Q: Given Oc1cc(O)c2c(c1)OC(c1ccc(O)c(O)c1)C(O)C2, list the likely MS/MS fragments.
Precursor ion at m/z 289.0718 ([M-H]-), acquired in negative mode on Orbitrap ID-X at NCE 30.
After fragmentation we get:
111.0307 (100), 109.0291 (14, C6H5O2-), 125.0239 (13, C6H5O3-), 203.0708 (13, C12H11O3-), 245.0812 (12, C14H13O4-), 205.0500 (8), 151.0395 (8, C8H7O3-), 44.9978 (7), 289.0712 (7, C15H13O6-), 123.0447 (7, C7H7O2-), 137.0239 (6, C7H5O3-), 179.0344 (5, C9H7O4-), 221.0813 (4, C12H13O4-), 149.0238 (4, C8H5O3-), 161.0603 (4), 97.0291 (4, C5H5O2-)
